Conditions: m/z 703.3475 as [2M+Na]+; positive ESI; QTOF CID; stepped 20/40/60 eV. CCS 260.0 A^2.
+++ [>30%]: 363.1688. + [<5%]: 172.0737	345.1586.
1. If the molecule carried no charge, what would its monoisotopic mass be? 340.1787
2. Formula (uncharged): C20H24N2O3
3. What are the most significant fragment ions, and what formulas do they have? 363.1688 C20H24N2NaO3+; 172.0737 C9H11NNaO+
4. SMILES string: COc1ccc(C)cc1CCNC(=O)NC1c2ccccc2CC1O
